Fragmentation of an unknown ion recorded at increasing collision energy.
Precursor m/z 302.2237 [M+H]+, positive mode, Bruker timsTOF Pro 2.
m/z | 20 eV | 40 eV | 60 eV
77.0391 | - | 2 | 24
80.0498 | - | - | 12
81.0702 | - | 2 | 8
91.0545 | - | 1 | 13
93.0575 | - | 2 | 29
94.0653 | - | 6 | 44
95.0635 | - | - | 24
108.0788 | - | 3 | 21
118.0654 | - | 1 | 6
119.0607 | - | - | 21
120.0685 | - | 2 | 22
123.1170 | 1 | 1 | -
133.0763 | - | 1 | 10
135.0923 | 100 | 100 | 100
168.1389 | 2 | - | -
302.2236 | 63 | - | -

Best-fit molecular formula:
C18H27N3O
Any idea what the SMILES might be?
CC(C)=CC1C(C(=O)NC2CCCc3c2cnn3C)C1(C)C
